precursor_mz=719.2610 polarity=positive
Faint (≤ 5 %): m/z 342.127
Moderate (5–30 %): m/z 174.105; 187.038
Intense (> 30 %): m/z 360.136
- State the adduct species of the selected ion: [2M+H]+
- MONOISOTOPIC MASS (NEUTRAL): 359.1270
- Best-fit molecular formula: C21H17N3O3
- Fragmentation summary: 360.136 C21H18N3O3+; 187.038 C11H7O3+; 174.105 C10H12N3+
- Predicted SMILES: Cc1ccc(-c2ncc[nH]2)cc1NC(=O)c1c(C)c2ccccc2oc1=O
- Which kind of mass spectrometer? Bruker timsTOF Pro 2
- CE: 40 eV
- CCS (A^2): 251.9
